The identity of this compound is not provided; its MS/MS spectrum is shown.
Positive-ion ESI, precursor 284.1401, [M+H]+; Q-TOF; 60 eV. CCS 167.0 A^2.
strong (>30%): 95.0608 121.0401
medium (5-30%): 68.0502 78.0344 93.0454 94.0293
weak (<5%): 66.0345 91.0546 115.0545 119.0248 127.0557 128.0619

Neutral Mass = 283.1321
Precursor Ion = C16H18N3O2+
Fragments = 121.0401 C6H5N2O+; 95.0608 C5H7N2+; 94.0293 C5H4NO+; 93.0454 C5H5N2+; 91.0546 C7H7+; 78.0344 C5H4N+; 68.0502 C4H6N+
Diagnostic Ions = 91.0546 = benzyl/tropylium
Formula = C16H17N3O2
Rdbe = 10
Groups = urea, benzene ring, pyridine
Name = 3-(2-phenyloxolan-3-yl)-1-(pyridin-3-yl)urea
Smiles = O=C(Nc1cccnc1)NC1CCOC1c1ccccc1
